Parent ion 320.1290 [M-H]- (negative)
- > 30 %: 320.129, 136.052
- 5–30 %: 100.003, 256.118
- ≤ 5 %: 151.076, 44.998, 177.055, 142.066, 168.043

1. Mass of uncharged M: 321.1365
2. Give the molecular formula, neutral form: C20H19NO3
3. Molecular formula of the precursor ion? C20H18NO3-
4. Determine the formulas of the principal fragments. 151.076 C9H11O2-; 136.052 C8H8O2-
5. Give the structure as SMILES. COc1ccc(CC(=O)Nc2cccc3ccccc23)cc1OC
6. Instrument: Orbitrap ID-X
7. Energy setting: 20% (normalized)
